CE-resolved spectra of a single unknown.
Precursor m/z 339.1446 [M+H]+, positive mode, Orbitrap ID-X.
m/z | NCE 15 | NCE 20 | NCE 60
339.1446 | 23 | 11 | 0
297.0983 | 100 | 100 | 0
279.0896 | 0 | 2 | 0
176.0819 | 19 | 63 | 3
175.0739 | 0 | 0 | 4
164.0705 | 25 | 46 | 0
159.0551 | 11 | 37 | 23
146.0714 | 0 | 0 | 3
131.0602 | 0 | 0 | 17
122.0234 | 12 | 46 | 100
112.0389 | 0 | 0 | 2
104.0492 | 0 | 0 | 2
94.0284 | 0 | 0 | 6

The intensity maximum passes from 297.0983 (C15H13N4O3+) at low energy to 122.0234 (C6H4NO2+) at high energy.
Assign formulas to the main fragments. 297.0983 C15H13N4O3+, 176.0819 C9H10N3O+, 164.0705 C9H10NO2+, 159.0551 C9H7N2O+, 131.0602 C8H7N2+, 122.0234 C6H4NO2+
Predicted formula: C18H18N4O3
SMILES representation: CC(C)Oc1ccc(C(=O)NCc2nccnc2-c2ccco2)cn1
